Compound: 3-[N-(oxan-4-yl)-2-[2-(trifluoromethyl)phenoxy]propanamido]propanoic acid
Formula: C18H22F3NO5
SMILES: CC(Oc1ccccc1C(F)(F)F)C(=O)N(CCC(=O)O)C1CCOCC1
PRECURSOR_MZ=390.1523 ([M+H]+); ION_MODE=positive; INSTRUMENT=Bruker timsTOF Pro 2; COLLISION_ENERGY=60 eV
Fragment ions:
75.0235 / 6.7
84.0580 / 10.8
91.0564 / 9.8
94.0658 / 4.0
95.0300 / 29.6
98.0617 / 5.7
116.0724 / 8.5
120.0458 / 18.2
123.0238 / 4.6
126.0559 / 4.0
143.0316 / 100.0
146.0602 / 34.9
149.0418 / 23.4
169.0466 / 7.8
178.0622 / 2.8
178.0705 / 4.1
189.0529 / 37.1
189.0578 / 8.0
